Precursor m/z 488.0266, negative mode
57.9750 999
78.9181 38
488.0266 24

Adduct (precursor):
[M-H]-
From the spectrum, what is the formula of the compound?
C21H20BrN3O4S
Structure, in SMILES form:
COc1cc(C2NC(=S)NC(c3ccccc3)=C2C(C)=O)cc(Br)c1OCC(N)=O
Instrument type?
Orbitrap ID-X
Which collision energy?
stepped or merged NCE 15/20/60
